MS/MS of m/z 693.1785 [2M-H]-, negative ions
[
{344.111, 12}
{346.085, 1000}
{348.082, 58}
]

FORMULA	C18H18ClNO4
INSTRUMENT	Bruker timsTOF Pro 2
COLLISION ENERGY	20 eV
CCS	244.1
